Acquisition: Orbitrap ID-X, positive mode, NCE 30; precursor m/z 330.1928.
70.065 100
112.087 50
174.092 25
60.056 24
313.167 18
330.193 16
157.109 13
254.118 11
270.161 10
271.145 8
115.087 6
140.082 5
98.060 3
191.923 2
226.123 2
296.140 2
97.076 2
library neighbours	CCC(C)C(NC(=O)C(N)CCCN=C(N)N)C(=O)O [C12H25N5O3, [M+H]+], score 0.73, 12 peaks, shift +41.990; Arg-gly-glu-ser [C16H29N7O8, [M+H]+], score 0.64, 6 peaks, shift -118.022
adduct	[M+H]+
neutral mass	329.1852
formula	C17H23N5O2
fragments	313.167 C17H21N4O2+; 174.092 C11H12NO+; 112.087 C5H10N3+; 70.065 C4H8N+; 60.056 CH6N3+
name	H-Arg-4MbetaNA
smiles	C(=O)(Nc1cc(OC)c2ccccc2c1)C(N)CCCN=C(N)N
